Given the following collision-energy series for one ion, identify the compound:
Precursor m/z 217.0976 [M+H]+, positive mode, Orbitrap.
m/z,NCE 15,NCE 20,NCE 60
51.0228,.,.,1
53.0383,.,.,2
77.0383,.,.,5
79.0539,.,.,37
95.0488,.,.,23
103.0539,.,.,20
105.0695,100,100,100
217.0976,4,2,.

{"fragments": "105.0695 C8H9+, 103.0539 C8H7+, 79.0539 C6H7+", "formula": "C12H12N2O2", "smiles": "c1(Cn2cc(C(=O)O)cn2)cccc(C)c1", "name": "1-(3-methylbenzyl)-1H-pyrazole-4-carboxylic acid"}
